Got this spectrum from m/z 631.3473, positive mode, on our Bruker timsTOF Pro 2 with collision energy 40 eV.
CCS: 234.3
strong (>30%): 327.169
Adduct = [2M+Na]+
Neutral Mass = 304.1787
Formula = C17H24N2O3
Fragments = 327.169 C17H24N2NaO3+
Rdbe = 7
